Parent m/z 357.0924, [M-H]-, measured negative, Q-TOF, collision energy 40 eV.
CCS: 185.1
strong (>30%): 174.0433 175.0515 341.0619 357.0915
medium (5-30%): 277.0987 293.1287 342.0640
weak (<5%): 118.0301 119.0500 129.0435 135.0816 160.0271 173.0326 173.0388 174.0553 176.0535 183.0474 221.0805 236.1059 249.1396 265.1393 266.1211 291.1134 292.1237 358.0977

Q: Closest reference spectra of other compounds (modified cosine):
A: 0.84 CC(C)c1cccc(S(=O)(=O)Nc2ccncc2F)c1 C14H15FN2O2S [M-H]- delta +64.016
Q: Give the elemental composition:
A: C18H18N2O4S
Q: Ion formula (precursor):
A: C18H17N2O4S-
Q: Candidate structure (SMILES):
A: CC(C)c1cccc(S(=O)(=O)Nc2cccc3c2C(=O)N(C)C3=O)c1
